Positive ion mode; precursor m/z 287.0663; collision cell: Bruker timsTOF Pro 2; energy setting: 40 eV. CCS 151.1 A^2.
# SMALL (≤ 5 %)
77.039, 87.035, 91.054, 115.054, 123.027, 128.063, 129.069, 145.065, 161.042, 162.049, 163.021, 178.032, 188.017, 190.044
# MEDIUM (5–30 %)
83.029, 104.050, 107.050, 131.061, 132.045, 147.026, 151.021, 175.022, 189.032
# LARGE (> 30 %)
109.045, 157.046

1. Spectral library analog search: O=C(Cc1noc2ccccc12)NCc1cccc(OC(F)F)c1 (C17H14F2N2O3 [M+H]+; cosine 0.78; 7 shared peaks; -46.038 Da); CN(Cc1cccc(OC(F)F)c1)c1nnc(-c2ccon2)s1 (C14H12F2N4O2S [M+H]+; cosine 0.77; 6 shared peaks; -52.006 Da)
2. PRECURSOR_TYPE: [M+H]+
3. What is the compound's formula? C12H12F2N2O2S
4. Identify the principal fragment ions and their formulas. 188.017 C10H6NOS+, 157.046 C8H7F2O+, 151.021 C8H7OS+, 109.045 C7H6F+, 107.050 C7H7O+
5. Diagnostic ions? 91.054 = benzyl/tropylium; 77.039 = phenyl
6. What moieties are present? thioether; benzene ring
7. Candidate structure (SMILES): Cc1nnc(CSCc2cccc(OC(F)F)c2)o1
